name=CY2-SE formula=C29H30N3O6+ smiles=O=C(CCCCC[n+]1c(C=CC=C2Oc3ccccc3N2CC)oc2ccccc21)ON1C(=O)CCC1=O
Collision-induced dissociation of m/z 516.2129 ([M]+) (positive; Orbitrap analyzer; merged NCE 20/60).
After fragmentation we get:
69.070;18 | 170.060;100 | 172.076;53 | 196.076;14
197.084;33 | 304.121;16 | 305.129;16 | 516.213;39
